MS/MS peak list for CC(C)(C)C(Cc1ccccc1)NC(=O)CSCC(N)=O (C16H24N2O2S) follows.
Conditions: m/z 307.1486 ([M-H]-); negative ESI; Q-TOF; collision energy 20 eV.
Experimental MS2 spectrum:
S [>30%]: [273.1611 248.1118 [C14H18NOS-]]
M [5-30%]: [307.1480 [C16H23N2O2S-] 87.9864 [C2H2NOS-] 113.0353 156.0481 [C7H10NOS-] 157.0565 [C7H11NOS-]]
W [<5%]: [147.0232 [C4H7N2O2S-]]
